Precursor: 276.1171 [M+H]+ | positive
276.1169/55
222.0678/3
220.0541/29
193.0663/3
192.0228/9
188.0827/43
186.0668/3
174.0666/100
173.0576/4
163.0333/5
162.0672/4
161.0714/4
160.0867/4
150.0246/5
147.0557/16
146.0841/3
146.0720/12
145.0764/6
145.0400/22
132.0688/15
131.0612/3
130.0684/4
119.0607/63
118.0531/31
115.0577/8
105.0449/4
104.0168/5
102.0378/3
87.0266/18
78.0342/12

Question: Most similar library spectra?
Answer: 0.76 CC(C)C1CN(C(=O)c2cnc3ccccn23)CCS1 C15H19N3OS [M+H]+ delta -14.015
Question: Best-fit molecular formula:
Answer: C14H17N3OS
Question: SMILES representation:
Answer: c1ccn2c(C(=O)N3CCSC(C)C3C)cnc2c1
Question: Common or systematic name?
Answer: 4-{imidazo[1,2-a]pyridine-3-carbonyl}-2,3-dimethylthiomorpholine
Question: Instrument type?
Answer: Bruker timsTOF Pro 2
Question: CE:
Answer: 40 eV
Question: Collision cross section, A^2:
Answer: 164.6
